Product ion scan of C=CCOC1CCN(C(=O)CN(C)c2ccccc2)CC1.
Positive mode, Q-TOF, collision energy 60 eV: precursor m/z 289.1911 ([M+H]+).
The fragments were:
strong (>30%): 120.0815 [C8H10N+]
medium (5-30%): 77.0400 [C6H5+] 91.0551 [C7H7+] 93.0649 103.0555 [C8H7+] 104.0506 [C7H6N+] 105.0582 [C7H7N+] 118.0661 [C8H8N+]
weak (<5%): 79.0552 [C6H7+]
